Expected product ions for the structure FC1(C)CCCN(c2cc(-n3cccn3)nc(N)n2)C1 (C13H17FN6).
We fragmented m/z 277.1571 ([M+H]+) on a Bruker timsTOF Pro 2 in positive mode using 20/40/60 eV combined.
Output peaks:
Product m/z	Relative
69.045	2
79.054	3
92.049	4
119.061	8
120.081	3
132.069	5
139.067	3
147.092	16
161.083	5
167.098	7
170.071	3
189.090	21
212.093	4
229.120	9
257.151	48
277.158	100
CCS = 163.0
